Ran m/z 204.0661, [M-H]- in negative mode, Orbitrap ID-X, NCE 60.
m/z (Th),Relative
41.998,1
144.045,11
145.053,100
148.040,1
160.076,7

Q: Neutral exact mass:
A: 205.0739
Q: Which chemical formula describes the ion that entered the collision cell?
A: C11H10NO3-
Q: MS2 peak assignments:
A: 160.076 C10H10NO-; 145.053 C9H7NO-; 144.045 C9H6NO-
Q: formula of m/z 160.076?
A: C10H10NO-
Q: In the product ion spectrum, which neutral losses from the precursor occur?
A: CO2 (carbon dioxide) to 160.076
Q: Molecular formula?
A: C11H11NO3
Q: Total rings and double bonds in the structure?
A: 7
Q: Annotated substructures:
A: carboxylic acid, lactam, benzene ring
Q: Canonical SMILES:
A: CC1(C)C(=O)Nc2cc(C(=O)O)ccc21
